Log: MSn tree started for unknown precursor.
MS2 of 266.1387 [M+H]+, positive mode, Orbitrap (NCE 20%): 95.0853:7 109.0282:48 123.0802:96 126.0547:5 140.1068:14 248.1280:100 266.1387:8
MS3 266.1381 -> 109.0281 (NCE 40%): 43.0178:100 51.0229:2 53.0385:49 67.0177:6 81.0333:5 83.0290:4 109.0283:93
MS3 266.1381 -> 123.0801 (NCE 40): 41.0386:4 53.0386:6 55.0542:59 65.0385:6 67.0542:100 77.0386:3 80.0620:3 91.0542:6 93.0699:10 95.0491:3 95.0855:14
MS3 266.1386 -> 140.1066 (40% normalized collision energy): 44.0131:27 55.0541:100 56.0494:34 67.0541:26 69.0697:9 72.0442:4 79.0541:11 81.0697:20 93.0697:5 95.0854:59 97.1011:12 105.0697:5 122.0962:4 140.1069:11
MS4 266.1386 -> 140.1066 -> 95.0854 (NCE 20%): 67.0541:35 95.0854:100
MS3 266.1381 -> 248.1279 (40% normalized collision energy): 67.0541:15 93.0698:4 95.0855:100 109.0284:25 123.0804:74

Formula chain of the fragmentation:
C14H20NO4+ -(C8H15NO2)-> C6H5O2+
C14H20NO4+ -(C6H9NO3)-> C8H11O+
C14H20NO4+ -(C6H6O3)-> C8H14NO+ -(CH3NO)-> C7H11+
C14H20NO4+ -(H2O)-> C14H18NO3+
1. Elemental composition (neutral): C14H19NO4
2. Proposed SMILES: Cc1occc1C(=O)NC1CCCCCC1C(=O)O
